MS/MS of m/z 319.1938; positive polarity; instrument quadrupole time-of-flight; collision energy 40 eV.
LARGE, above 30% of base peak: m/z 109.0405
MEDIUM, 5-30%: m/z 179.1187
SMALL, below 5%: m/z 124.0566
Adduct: [M+H]+. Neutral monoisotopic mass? 318.1856. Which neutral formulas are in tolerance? C15H28FN2O2P (-2.3 ppm), C16H28ClFN2O (-2.8 ppm), C17H23FN4O (+2.9 ppm); 18 CHNOPSFCl formulas within 10 ppm. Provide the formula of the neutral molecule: C17H23FN4O. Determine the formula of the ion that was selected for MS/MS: C17H24FN4O+. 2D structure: CCC(CC)n1ncc(C(=O)NCCc2ccc(F)cn2)c1C.
